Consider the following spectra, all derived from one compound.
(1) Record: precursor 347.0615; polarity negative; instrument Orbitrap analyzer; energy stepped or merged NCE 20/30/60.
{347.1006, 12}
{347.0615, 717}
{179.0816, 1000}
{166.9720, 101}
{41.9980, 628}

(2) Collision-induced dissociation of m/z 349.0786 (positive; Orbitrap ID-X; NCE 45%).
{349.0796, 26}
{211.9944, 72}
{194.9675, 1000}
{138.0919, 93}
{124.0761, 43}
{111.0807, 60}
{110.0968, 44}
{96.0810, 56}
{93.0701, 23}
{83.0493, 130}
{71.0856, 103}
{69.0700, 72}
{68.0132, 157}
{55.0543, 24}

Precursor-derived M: 348.0688 from 347.0615 as [M-H]-; 348.0713 from 349.0786 as [M+H]+.
Question: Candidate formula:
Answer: C17H17ClN2O2S
Question: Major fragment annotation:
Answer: from the [M+H]+ precursor, 194.9675 C9H4ClOS+; 138.0919 C8H12NO+; 83.0493 C5H7O+; 71.0856 C5H11+; 68.0132 C3H2NO+
Question: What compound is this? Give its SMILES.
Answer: CC1(C)CC(=O)CC(=NNC(=O)c2sc3ccccc3c2Cl)C1
